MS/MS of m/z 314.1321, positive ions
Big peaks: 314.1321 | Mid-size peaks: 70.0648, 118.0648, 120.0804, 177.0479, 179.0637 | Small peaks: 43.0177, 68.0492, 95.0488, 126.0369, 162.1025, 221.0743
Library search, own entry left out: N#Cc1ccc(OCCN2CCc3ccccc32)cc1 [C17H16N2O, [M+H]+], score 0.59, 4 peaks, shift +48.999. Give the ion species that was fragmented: [M+H]+. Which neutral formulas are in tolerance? C17H19N3OS (-0.2 ppm), C11H18F3N3O4 (-0.4 ppm), C16H21ClFNO2 (+1.1 ppm), C14H20FN3O2S (-3.8 ppm), C12H19F4N3S (+4.0 ppm); 15 CHNOPSFCl formulas within 5 ppm. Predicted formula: C17H19N3OS. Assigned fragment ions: 179.0637 C9H11N2S+; 177.0479 C9H9N2S+; 70.0648 C4H8N+. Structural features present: ketone, benzene ring, pyrrolidine, pyrimidine. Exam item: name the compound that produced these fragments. 1-[6-methyl-1-phenyl-4-(1-pyrrolidinyl)-2-thioxo-1,2-dihydro-5-pyrimidinyl]ethanone. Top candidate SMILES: CC(=O)c1c(N2CCCC2)nc(=S)n(-c2ccccc2)c1C. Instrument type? Orbitrap ID-X. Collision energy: NCE 20/60 merged.
